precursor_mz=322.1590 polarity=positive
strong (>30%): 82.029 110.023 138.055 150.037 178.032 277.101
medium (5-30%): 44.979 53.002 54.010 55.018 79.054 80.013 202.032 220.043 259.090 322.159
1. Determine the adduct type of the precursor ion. [M+H]+
2. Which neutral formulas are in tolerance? C16H23N3O2S (+1.9 ppm), C11H18F3N7O (-2.4 ppm), C14H28NO3PS (-3.2 ppm), C14H25FNO4P (+3.7 ppm); 16 CHNOPSFCl formulas within 5 ppm
3. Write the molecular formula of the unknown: C16H23N3O2S
4. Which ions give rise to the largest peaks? 150.037 C8H8NS+; 138.055 C7H8NO2+; 110.023 C5H4NO2+
5. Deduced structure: N1C(=O)C(CC(=O)NCCCN(C)C)Sc2ccc(C)cc21
6. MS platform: Orbitrap ID-X, MSn scans merged into one pseudo-MS2
7. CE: stepped or merged NCE 20/30/40/45/60
